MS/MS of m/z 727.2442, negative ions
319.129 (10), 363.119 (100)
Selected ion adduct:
[2M-H]-
Which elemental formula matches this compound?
C18H21FN2O3S
Precursor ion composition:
C36H41F2N4O6S2-
What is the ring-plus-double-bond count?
9
Which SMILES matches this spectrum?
COc1cc(N2CCN(Cc3cc(C(=O)O)sc3C)CC2)ccc1F
What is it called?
4-{[4-(4-fluoro-3-methoxyphenyl)piperazin-1-yl]methyl}-5-methylthiophene-2-carboxylic acid
Instrument:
Bruker timsTOF Pro 2
CE:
20 eV
CCS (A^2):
267.1
